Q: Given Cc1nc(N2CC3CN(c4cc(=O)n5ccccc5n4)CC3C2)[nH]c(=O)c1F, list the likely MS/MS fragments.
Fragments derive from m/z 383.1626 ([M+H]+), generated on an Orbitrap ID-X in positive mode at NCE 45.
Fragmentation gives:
383.163(0.16) [C19H20FN6O2+]
239.131(1.00) [C11H16FN4O+]
237.115(0.11) [C11H14FN4O+]
212.082(0.10) [C12H10N3O+]
188.082(0.10) [C10H10N3O+]
170.073(0.29) [C7H9FN3O+]
147.055(0.74) [C8H7N2O+]
145.040(0.90) [C8H5N2O+]
121.040(0.21) [C6H5N2O+]
119.060(0.11) [C7H7N2+]
96.044(0.29)
44.050(0.13) [C2H6N+]
